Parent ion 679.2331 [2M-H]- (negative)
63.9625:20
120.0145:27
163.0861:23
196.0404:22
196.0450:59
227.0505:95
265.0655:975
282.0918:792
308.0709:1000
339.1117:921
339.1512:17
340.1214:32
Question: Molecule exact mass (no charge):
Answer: 340.1205
Question: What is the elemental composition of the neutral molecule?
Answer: C14H20N4O4S
Question: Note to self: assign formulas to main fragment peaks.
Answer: 308.0709 C13H14N3O4S-; 282.0918 C12H16N3O3S-; 265.0655 C12H13N2O3S-
Question: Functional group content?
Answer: amide, sulfonamide, urea, benzene ring
Question: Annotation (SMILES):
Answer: C=CCNS(=O)(=O)c1cccc(C(=O)NCCNC(=O)NC)c1
Question: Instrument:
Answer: Bruker timsTOF Pro 2
Question: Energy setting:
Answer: 20/40/60 eV combined
Question: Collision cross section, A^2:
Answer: 245.6
